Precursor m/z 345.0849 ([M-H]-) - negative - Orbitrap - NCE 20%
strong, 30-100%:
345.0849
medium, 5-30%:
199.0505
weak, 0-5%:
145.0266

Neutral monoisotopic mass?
346.0929
Q: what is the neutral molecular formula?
C18H13F3N2O2
Q: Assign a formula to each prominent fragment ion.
199.0505 C11H7N2O2-
